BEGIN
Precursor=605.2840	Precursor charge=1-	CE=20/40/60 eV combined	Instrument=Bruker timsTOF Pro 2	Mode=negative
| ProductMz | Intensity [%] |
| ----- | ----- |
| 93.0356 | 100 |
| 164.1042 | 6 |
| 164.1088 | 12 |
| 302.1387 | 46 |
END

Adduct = [2M-H]-
Formula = C17H21NO4
Fragments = 302.1387 C17H20NO4-, 164.1088 C10H14NO-, 93.0356 C6H5O-
Groups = carboxylic acid, amide, benzene ring
Smiles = CC(COc1ccccc1)(NC(=O)C1CC1C1CC1)C(=O)O
